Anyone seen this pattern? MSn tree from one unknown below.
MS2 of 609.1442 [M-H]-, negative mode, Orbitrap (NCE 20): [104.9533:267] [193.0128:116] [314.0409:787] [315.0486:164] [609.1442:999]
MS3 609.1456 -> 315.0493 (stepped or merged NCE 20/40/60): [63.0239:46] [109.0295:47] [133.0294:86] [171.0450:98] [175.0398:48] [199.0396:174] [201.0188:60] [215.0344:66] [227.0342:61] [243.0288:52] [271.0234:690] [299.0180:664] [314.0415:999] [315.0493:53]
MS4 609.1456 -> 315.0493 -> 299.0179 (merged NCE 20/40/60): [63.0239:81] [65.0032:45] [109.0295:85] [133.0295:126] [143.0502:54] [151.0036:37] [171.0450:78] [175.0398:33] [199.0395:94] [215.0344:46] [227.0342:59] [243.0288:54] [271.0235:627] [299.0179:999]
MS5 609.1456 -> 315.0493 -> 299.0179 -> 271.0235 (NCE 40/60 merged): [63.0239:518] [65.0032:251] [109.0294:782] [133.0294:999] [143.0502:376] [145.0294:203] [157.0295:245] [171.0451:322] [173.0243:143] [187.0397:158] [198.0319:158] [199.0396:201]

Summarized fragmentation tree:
C27H29O16- -(C11H18O9)-> C16H11O7- -(CH4)-> C15H7O7- -(CO)-> C14H7O6-
Question: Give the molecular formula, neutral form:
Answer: C27H30O16
Question: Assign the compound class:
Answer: Phenylpropanoids and polyketides > Flavonoids > Flavonoid glycosides
Question: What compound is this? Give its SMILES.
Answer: COc1cc(O)c2c(=O)c(OC3OC(CO)C(O)C(O)C3OC3OCC(O)C(O)C3O)c(-c3ccc(O)c(O)c3)oc2c1
